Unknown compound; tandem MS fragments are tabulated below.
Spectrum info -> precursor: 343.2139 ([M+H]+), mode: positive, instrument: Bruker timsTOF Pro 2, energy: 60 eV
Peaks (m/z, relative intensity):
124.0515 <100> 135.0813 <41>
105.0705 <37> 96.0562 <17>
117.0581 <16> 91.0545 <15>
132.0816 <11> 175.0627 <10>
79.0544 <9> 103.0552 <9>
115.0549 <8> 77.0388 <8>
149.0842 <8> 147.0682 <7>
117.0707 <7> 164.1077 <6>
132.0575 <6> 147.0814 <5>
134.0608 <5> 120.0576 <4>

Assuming [M+H]+, what neutral mass results? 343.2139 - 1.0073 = 342.2066 Da.
Candidates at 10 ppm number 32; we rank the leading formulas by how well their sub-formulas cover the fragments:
C19H26N4O2 +3.1 ppm, 100%
C12H23FN10O +7.6 ppm, 97%
C14H27ClN8 +5.6 ppm, 94%
In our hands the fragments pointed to C19H26N4O2: +3.1 ppm, RDBE 9.
Main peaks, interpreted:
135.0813 C9H11O+, loss of C10H16N4O
132.0816 C9H10N+, loss of C10H17N3O2
124.0515 C5H6N3O+, loss of C14H21NO
117.0581 C8H7N+, loss of C11H20N3O2
105.0705 C8H9+, loss of C11H18N4O2
103.0552 C8H7+, loss of C11H20N4O2
96.0562 C4H6N3+, loss of C15H21NO2
91.0545 C7H7+, loss of C12H20N4O2; benzyl/tropylium
79.0544 C6H7+, loss of C13H20N4O2
Product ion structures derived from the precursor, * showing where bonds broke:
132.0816 *c1cccc2c1CCN(*)C2
124.0515 *C(=O)Nc1cc(C)n(*)n1
96.0562 *Nc1cc(C)n(*)n1
This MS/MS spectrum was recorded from CCC(C)n1nc(NC(=O)N2CCc3c(cccc3OC)C2)cc1C, which has the formula C19H26N4O2.
